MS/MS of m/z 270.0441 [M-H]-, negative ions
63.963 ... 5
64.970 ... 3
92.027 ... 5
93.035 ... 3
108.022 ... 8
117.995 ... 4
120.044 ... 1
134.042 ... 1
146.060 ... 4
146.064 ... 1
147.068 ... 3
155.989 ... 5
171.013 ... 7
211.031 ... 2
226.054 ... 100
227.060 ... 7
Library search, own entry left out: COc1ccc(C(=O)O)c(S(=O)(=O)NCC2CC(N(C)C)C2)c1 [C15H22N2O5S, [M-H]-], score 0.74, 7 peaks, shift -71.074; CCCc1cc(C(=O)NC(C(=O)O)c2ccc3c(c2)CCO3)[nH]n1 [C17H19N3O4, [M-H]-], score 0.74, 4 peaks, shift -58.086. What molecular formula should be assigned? C11H13NO5S. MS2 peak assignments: 226.054 C10H12NO3S-, 171.013 C7H7O3S-, 155.989 C6H4O3S-, 93.035 C6H5O-, 92.027 C6H4O-, 64.970 HO2S-, 63.963 O2S-. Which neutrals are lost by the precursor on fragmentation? CO2 (carbon dioxide) to 226.054. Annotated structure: COc1ccc(S(=O)(=O)N2CC(C(=O)O)C2)cc1. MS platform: Bruker timsTOF Pro 2. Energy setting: 20/40/60 eV combined. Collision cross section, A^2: 156.7.
